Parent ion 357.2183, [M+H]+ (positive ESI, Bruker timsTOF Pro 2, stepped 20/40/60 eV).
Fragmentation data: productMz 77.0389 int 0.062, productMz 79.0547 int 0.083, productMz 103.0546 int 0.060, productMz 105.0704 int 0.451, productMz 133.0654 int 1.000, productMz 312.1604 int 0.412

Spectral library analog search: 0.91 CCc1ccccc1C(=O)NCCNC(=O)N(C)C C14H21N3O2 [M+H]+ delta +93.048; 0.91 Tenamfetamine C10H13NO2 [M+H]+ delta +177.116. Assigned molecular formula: C21H28N2O3. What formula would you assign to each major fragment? 312.1604 C19H22NO3+, 133.0654 C9H9O+, 105.0704 C8H9+. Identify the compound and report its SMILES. COc1ccc(C(CNC(=O)c2cc(C)cc(C)c2)N(C)C)cc1OC. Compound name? N-[2-(3,4-dimethoxyphenyl)-2-(dimethylamino)ethyl]-3,5-dimethylbenzamide.
